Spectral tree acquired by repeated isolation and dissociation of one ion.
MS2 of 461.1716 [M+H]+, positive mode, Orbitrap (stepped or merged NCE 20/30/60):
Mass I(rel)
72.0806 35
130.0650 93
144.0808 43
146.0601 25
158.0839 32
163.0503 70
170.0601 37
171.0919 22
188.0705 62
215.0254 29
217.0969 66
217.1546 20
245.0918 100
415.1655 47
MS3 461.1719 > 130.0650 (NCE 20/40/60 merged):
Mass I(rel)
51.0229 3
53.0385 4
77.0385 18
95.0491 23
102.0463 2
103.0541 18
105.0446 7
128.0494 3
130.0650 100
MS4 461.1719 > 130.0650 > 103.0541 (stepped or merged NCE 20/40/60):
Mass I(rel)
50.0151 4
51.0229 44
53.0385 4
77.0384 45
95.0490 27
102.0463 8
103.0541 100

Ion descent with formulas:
C26H25N2O6+ -(C17H17NO6)-> C9H8N+ -(CHN)-> C8H7+
{"formula": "C26H24N2O6", "smiles": "O=C(COc1ccc2c3c(c(=O)oc2c1)CCCC3)NC(Cc1c[nH]c2ccccc12)C(=O)O"}
